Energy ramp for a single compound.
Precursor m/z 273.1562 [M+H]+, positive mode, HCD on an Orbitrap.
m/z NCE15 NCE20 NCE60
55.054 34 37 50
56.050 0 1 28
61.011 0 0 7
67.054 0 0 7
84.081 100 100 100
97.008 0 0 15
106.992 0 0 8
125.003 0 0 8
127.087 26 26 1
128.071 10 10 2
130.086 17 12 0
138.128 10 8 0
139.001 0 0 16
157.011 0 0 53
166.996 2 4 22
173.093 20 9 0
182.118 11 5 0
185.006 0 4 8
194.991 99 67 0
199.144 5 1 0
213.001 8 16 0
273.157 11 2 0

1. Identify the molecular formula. C11H20N4O4
2. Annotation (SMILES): CC1(CCOC(=O)NCCCCC(N)C(=O)O)N=N1
